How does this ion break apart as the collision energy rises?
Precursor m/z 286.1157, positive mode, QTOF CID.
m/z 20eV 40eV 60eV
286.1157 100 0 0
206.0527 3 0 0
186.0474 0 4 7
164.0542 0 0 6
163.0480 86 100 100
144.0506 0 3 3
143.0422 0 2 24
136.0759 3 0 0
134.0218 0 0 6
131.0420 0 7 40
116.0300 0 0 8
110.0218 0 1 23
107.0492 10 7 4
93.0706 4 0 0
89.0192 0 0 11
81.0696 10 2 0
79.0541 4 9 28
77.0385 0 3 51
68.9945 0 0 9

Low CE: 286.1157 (C13H15F3N3O+) most intense. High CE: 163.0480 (C6H6F3N2+) most intense.
Adduct	[M+H-NH3]+
Fragments	163.0480 C6H6F3N2+, 131.0420 C5H5F2N2+, 107.0492 C7H7O+, 81.0696 C6H9+, 79.0541 C6H7+, 77.0385 C6H5+
Formula	C13H17F3N4O
Smiles	Cn1nc(C(F)(F)F)cc1CNC(=O)C1CC(N)C2CC12
